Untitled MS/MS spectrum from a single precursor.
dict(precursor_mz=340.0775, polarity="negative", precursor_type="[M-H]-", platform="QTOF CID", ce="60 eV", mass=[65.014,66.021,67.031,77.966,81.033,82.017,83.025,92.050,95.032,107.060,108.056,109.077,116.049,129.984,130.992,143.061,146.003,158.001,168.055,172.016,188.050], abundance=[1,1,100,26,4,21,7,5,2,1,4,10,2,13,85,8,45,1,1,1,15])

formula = C14H16FN3O4S
smiles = CC(C)n1cnc(S(=O)(=O)NCc2cc(C(=O)O)ccc2F)c1
